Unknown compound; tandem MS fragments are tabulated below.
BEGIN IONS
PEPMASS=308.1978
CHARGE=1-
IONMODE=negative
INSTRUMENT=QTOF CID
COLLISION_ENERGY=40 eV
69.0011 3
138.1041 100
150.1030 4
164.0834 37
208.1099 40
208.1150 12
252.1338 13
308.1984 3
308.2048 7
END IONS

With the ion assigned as [M-H]-, the free molecule has mass 308.1978 + 1.0073 = 309.2051.
formula_candidates=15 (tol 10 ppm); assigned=C16H27N3O3; error=-0.5 ppm; rdbe=5
Can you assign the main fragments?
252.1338 C12H18N3O3-, loss of butene (C4H8)
208.1099 C10H14N3O2-, loss of C6H12O
164.0834 C8H10N3O-, loss of C8H16O2
150.1030 C8H12N3-, loss of C8H14O3
138.1041 C7H12N3-, loss of C9H14O3
Output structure CC(C)(C)c1cc(NC(=O)C2COCCO2)n(C(C)(C)C)n1, formula C16H27N3O3.
